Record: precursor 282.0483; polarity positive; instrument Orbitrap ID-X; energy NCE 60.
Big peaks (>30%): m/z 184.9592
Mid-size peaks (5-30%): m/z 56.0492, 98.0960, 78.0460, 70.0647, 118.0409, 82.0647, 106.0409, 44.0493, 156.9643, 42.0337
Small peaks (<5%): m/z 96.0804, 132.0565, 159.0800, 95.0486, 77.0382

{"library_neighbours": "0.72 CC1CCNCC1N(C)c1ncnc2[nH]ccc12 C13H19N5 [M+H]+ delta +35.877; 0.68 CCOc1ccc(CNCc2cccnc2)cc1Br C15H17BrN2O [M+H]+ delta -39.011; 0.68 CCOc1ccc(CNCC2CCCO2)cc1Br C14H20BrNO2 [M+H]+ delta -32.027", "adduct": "[M+H]+", "formula": "C13H16BrNO", "precursor_ion": "C13H17BrNO+", "smiles": "Brc1ccc2c(c1)CCC1(CCNCC1)O2"}
